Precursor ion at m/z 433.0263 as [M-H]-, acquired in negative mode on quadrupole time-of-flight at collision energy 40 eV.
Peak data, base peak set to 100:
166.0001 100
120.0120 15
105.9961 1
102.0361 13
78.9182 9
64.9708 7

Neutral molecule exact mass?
434.0333
From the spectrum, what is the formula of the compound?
C16H23BrN2O3S2
Which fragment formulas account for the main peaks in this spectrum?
166.0001 C4H8NO2S2-; 120.0120 C3H6NO2S-; 78.9182 Br-; 64.9708 HO2S-
Which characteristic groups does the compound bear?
amide, sulfonamide, thioether, benzene ring, aryl bromide
SMILES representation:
CC(C)(C(=O)NCCS(=O)(=O)N1CCSCC1)c1cccc(Br)c1
Which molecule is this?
2-(3-bromophenyl)-2-methyl-N-[2-(thiomorpholine-4-sulfonyl)ethyl]propanamide
